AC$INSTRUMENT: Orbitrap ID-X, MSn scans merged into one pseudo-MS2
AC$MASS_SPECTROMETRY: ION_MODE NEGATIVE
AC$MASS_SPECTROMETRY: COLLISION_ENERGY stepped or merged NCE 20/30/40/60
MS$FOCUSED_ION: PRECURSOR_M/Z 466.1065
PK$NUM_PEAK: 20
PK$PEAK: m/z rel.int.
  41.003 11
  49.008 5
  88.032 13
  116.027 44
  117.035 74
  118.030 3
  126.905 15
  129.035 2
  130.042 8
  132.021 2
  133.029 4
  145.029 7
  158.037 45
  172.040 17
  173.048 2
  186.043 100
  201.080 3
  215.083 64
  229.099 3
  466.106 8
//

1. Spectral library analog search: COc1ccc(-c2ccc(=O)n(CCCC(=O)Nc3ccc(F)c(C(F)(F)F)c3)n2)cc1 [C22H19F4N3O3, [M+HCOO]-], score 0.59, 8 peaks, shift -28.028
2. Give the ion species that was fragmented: [M-H]-
3. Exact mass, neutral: 467.1127
4. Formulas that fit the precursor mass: C15H19F6N3O7 (+2.3 ppm), C21H20F3N3O4S (+2.4 ppm), C16H26F4NO6PS (-3.6 ppm), C14H24ClF2N3O10 (+4.2 ppm), C23H19ClFN5O3 (-4.9 ppm); 164 CHNOPSFCl formulas within 5 ppm
5. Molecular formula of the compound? C21H20F3N3O4S
6. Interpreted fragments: 229.099 C13H13N2O2-, 215.083 C12H11N2O2-, 186.043 C10H6N2O2-, 172.040 C10H6NO2-
7. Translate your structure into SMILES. CCOc1ccc(-c2ccc(=O)n(CCNS(=O)(=O)c3ccccc3C(F)(F)F)n2)cc1
